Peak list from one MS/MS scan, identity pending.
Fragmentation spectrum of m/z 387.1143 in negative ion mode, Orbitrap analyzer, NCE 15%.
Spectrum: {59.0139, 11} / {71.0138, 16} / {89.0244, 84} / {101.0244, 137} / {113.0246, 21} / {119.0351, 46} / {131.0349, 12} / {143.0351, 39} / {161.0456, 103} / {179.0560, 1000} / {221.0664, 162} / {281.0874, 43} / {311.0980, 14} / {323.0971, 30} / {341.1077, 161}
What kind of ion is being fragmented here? [M+HCOO]-. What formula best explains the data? C12H22O11. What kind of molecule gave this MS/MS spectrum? Fatty Acyls / Fatty acyl glycosides. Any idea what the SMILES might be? O=CC(O)C(O)C(O)C(O)COC1OC(CO)C(O)C(O)C1O. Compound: Melibiose, pure.
